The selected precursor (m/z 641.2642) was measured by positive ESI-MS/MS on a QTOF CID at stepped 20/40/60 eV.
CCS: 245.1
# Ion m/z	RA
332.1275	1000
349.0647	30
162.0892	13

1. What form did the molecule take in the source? [2M+Na]+
2. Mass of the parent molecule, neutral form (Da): 309.1376
3. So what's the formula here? C16H20FNO4
4. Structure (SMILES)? c1(C(=O)N2CCCCC2CCC(=O)O)ccc(OC)c(F)c1
